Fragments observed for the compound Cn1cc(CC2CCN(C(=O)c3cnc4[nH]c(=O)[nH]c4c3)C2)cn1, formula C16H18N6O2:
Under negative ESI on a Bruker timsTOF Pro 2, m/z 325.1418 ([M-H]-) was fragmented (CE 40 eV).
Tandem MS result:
Intense [>30%] at m/z 189.0414 [C8H5N4O2-] 229.0729 [C11H9N4O2-] 325.1420 [C16H17N6O2-].
Moderate [5-30%] at m/z 133.0279.
Faint [<5%] at m/z 91.0294 [C5H3N2-] 134.0358 [C6H4N3O-] 146.0341 [C7H4N3O-] 161.0232.
